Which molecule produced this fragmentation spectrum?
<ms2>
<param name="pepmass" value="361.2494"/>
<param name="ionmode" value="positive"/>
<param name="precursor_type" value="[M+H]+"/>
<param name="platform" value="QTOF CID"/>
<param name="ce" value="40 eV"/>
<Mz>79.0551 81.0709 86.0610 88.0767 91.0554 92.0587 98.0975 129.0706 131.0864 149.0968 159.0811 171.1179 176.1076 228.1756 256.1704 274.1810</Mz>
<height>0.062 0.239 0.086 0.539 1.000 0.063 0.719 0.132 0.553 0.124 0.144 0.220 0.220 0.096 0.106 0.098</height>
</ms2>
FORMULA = C21H32N2O3
SMILES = CC(O)(CCc1ccccc1)C(=O)NCC1(N2CCOCC2)CCCC1
